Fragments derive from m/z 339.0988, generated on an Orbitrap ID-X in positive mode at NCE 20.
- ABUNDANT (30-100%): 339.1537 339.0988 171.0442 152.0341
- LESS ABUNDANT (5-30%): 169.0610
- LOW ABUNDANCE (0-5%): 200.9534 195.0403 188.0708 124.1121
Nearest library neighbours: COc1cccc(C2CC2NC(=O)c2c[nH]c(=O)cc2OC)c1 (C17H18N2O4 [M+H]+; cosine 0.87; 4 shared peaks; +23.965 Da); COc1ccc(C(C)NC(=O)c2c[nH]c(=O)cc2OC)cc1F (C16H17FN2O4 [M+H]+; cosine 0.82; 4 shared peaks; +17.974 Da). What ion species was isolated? [M+H]+. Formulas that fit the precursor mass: C11H11F5N6O (+0.2 ppm), C18H14N2O5 (+3.7 ppm), C10H19ClN6O3S (-3.7 ppm); 47 CHNOPSFCl formulas within 5 ppm. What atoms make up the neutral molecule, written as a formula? C18H14N2O5. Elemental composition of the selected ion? C18H15N2O5+.
